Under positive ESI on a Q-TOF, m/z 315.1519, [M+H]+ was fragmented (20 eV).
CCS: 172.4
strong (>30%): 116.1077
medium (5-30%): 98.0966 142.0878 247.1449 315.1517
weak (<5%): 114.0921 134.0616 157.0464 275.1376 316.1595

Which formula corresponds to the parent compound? C15H20F2N2O3. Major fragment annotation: 142.0878 C7H12NO2+; 116.1077 C6H14NO+; 98.0966 C6H12N+. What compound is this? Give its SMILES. C1(C)CN(C(=O)NCc2cccc(OC(F)F)c2)CC(C)O1.
